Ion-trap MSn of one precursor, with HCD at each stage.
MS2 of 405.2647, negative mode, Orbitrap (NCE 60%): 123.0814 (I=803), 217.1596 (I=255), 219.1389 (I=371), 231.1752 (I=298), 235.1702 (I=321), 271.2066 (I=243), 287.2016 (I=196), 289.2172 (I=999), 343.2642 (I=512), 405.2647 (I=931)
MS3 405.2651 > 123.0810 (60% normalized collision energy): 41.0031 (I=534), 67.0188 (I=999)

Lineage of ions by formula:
C24H37O5- -(C16H26O4)-> C8H11O-
{"adduct": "[M-H]-", "formula": "C24H38O5", "name": "3alpha,12alpha-Dihydroxy-7-ketocholanic acid", "smiles": "CC(CCC(=O)O)C1CCC2C3C(=O)CC4CC(O)CCC4(C)C3CC(O)C12C"}
